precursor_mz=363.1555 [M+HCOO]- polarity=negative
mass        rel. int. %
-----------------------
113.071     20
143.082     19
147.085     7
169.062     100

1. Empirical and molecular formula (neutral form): C17H22N2O4
2. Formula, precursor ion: C18H23N2O6-
3. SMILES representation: COc1ccc2c(c1)C(C(=O)N1CCOC(C)C1C(N)=O)CC2
4. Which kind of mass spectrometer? Bruker timsTOF Pro 2
5. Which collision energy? 40 eV
6. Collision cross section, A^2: 182.5
